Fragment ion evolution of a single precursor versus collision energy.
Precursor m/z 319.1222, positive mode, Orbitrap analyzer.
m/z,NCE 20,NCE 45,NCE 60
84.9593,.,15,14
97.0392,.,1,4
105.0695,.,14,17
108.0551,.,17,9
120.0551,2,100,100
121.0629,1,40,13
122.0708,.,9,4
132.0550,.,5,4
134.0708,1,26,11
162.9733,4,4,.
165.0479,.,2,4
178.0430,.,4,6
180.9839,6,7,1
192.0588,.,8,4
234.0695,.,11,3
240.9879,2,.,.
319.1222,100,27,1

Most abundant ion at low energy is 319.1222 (C15H19N4O2S+); at high energy it is 120.0551 (C6H6N3+).
ADDUCT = [M+H]+
FORMULA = C15H18N4O2S
SMILES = Cc1ccc(C)c(S(=O)(=O)N2CC(Nc3ncccn3)C2)c1
